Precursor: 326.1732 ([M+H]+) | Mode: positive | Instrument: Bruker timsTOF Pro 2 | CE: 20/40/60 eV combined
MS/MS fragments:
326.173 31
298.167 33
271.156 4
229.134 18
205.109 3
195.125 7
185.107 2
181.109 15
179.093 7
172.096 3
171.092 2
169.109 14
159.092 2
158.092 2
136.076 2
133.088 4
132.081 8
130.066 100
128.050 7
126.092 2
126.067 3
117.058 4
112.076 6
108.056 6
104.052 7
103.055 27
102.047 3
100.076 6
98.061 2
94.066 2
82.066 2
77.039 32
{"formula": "C16H19N7O", "smiles": "c1ncn(CC2CN(Cc3cn(-c4ccccc4)nn3)CCO2)n1", "name": "4-[(1-phenyl-1H-1,2,3-triazol-4-yl)methyl]-2-[(1H-1,2,4-triazol-1-yl)methyl]morpholine"}
